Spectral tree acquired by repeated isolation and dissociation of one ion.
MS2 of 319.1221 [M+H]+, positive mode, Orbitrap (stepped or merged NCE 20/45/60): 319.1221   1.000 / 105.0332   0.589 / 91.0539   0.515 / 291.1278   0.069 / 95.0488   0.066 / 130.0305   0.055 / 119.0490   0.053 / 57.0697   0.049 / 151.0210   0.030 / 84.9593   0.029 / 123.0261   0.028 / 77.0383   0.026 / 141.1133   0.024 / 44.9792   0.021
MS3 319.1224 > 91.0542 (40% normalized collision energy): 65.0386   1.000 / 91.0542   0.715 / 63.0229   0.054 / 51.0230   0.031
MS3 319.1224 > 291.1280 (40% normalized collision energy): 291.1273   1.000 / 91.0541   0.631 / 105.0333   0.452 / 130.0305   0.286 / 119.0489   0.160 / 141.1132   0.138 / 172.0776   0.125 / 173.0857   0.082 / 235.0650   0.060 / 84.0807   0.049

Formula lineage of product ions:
C15H19N4O2S+ -(C8H12N4O2S)-> C7H7+
C15H19N4O2S+ -(CO)-> C14H19N4OS+
{"formula": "C15H18N4O2S", "smiles": "CC(C)(C)c1nnc(SCC(=O)c2ccccc2)n(N)c1=O", "name": "4-amino-6-tert-butyl-3-[(2-oxo-2-phenylethyl)sulfanyl]-1,2,4-triazin-5(4H)-one"}
